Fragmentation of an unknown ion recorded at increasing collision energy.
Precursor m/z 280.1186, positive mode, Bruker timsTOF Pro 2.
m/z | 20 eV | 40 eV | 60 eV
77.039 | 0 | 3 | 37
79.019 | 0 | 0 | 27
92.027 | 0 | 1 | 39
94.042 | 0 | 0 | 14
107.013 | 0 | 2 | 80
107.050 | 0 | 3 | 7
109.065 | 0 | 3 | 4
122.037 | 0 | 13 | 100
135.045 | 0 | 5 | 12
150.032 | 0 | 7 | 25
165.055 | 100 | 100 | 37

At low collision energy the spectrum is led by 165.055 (C9H9O3+); at high energy, 122.037 (C7H6O2+) takes over.
1. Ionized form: [M+H]+
2. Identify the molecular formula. C14H17NO5
3. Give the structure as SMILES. COc1ccc(C(=O)N2CCCC2C(=O)O)c(OC)c1
